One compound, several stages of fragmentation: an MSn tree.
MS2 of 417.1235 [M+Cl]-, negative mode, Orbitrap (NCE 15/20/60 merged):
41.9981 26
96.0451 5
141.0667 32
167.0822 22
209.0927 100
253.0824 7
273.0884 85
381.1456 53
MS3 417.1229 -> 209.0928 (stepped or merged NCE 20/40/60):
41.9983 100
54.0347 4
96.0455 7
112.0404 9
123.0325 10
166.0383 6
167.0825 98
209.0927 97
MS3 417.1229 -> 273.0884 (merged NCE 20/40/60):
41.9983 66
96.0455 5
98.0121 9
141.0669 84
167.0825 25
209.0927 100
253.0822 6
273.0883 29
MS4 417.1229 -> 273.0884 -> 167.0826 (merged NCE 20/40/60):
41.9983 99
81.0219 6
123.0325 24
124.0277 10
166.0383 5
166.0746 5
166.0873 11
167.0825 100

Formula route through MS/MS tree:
C18H23ClFN2O6- -(C8H10ClFO3)-> C10H13N2O3-
C18H23ClFN2O6- -(C4H10ClFO2)-> C14H13N2O4- -(C6H2O2)-> C8H11N2O2-
formula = C18H23FN2O6
smiles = CC(C)C(NC(=O)OCc1ccccc1)C(=O)NC(CC(=O)O)C(=O)CF
